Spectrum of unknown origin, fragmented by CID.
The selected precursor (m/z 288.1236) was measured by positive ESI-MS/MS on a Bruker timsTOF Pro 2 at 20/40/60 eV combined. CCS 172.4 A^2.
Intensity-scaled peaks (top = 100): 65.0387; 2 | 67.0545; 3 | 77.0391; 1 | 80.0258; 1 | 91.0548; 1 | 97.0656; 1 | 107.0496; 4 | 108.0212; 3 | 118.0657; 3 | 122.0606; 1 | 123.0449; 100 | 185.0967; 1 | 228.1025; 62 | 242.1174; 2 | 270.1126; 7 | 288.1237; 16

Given [M+H]+, one obtains M = 288.1236 - 1.0073 = 287.1163 Da.
Candidate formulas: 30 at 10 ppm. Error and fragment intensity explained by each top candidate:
C9H17N7O2S -0.4 ppm, 99%
C16H17NO4 +2.0 ppm, 100%
C11H18ClN5O2 +4.9 ppm, 100%
C10H18N5O3P +5.6 ppm, 100%
C9H14FN7O3 +7.3 ppm, 100%
Tied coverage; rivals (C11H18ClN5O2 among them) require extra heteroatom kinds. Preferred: C16H17NO4, +2.0 ppm, RDBE 9.
Top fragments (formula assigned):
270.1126 C16H16NO3+, loss of water (H2O)
228.1025 C14H14NO2+, loss of acetic acid (C2H4O2)
123.0449 C7H7O2+, loss of C9H11NO2
108.0212 C6H4O2+, loss of C10H14NO2
107.0496 C7H7O+, loss of C9H11NO3
Substructures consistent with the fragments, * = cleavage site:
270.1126 *C(=O)CCc1ccc(NC(=O)c2ccc(CC)o2)cc1
228.1025 *Cc1ccc(NC(=O)c2ccc(CC)o2)cc1
123.0449 *C(=O)c1ccc(CC)o1
108.0212 *Cc1ccc(C(*)=O)o1
The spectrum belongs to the C16H17NO4 compound OC(=O)CCc1ccc(NC(=O)c2ccc(CC)o2)cc1.
